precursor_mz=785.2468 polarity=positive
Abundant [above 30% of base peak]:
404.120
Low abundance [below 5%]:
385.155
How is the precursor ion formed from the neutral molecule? [2M+Na]+
Neutral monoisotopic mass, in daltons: 381.1300
What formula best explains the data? C18H18F3N3O3
MS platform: Bruker timsTOF Pro 2
Collision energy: 60 eV
Collision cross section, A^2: 266.6
